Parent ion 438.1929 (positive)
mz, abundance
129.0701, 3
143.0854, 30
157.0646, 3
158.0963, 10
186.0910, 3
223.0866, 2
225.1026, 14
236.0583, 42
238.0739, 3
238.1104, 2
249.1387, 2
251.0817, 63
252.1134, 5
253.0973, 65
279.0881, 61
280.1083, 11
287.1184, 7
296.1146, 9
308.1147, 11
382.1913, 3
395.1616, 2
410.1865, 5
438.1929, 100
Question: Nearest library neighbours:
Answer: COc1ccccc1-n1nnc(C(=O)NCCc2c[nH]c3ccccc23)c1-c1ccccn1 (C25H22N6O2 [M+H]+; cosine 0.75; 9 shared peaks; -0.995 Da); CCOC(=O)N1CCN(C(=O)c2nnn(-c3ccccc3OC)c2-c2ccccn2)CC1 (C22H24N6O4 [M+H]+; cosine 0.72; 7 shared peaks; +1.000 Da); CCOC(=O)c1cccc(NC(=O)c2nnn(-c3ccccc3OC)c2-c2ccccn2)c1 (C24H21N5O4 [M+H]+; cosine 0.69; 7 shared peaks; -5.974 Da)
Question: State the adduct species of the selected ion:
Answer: [M+H]+
Question: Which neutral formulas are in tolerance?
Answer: C26H23N5O2 (+1.0 ppm), C17H35Cl2F2N3OS (+2.4 ppm), C20H33F2NO3S2 (-3.1 ppm), C17H30Cl2FN7O (-3.8 ppm); 76 CHNOPSFCl formulas within 5 ppm
Question: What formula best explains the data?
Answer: C26H23N5O2
Question: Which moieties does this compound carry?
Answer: amide; methoxy; benzene ring; pyridine
Question: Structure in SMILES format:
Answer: COc1ccccc1-n1nnc(C(=O)N2CC=C(c3ccccc3)CC2)c1-c1ccccn1
Question: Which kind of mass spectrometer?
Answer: Orbitrap ID-X
Question: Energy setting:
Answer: NCE 20
